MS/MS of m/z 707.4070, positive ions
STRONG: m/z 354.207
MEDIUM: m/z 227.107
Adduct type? [2M+H]+
If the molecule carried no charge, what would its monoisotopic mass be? 353.1991
Which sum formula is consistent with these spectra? C22H27NO3
Give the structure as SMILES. COc1cc(CNC(=O)C2CCCCC2)ccc1OCc1ccccc1
Instrument: Bruker timsTOF Pro 2
Collision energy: 20 eV
Collision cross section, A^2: 272.4
